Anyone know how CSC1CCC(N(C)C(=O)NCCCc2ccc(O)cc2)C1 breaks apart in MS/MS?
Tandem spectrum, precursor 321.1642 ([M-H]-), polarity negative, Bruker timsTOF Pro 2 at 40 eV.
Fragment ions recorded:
106.040:36 119.050:938 121.066:50 150.094:162 176.072:999 176.987:20 207.114:231
Ion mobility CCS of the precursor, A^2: 196.1
